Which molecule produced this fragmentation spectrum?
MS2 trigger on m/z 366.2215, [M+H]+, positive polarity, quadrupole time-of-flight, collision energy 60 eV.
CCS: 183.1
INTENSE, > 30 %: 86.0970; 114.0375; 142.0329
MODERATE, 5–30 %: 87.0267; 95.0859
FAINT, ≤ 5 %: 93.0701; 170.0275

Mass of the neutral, [M+H]+ basis: 366.2215 - 1.0073 = 365.2142 Da
Elemental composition C19H31N3O2S (+1.4 ppm, RDBE 6), picked from 34 formulas within 10 ppm.
Assigned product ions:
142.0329 C6H8NOS+, loss of C13H24N2O
114.0375 C5H8NS+, loss of C14H24N2O2
95.0859 C7H11+, loss of C12H21N3O2S
86.0970 C5H12N+, loss of C14H20N2O2S
Which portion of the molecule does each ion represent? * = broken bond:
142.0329 *Cn1c(C)c(C)sc1=O
95.0859 *CC1(*)CCCCC1
86.0970 *N1CCCCC1
Identified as C1CCCCN1C1(CNC(=O)Cn2c(C)c(C)sc2=O)CCCCC1 (molecular formula C19H31N3O2S).
